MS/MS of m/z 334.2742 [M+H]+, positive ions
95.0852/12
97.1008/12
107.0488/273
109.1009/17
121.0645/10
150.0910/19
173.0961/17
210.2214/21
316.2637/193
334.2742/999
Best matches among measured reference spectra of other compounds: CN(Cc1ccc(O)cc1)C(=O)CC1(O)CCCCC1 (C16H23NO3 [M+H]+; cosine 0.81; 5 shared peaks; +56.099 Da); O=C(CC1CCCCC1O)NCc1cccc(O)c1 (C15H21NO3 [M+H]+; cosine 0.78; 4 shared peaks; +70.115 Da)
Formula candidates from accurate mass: C21H35NO2 (+0.4 ppm), C14H35N7S (-1.6 ppm), C18H36FNO3 (-3.0 ppm), C16H36ClN5 (+3.0 ppm)
Molecular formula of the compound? C21H35NO2
Is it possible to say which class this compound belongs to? Benzenoids > Benzene and substituted derivatives > Phenethylamines
Natural-product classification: Alkaloids; Peptide alkaloids
What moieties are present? phenol; alcohol; secondary amine; benzene ring
Which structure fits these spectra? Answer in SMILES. CCC(C)CC(C)C=CCCC(O)C(Cc1ccc(O)cc1)NC
What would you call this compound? 4-[(E)-3-Hydroxy-8,10-dimethyl-2-(methylamino)dodec-6-enyl]phenol
Family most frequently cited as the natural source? Microascaceae
Instrument: Orbitrap ID-X
Collision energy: NCE 20
